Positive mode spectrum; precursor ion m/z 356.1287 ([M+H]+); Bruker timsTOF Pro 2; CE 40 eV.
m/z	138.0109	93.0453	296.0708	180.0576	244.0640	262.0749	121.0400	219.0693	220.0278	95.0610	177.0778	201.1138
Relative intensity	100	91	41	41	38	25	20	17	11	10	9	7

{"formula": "C18H18ClN5O", "fragments": "296.0708 C15H11ClN5+, 262.0749 C13H13ClN3O+, 244.0640 C13H11ClN3+, 121.0400 C6H5N2O+, 93.0453 C5H5N2+", "groups": "amide; benzene ring; pyrazole; aryl chloride", "smiles": "Cc1cnc(C(=O)Nc2cnn(-c3ccccc3Cl)c2C(C)C)cn1"}
